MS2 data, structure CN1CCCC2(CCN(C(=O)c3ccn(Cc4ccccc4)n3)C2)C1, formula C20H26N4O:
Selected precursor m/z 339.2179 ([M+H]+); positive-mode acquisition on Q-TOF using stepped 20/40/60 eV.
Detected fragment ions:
91.0543 763
124.1123 43
130.0653 40
138.1278 68
153.1390 41
157.0763 44
185.0714 359
339.2186 999
CCS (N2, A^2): 185.9
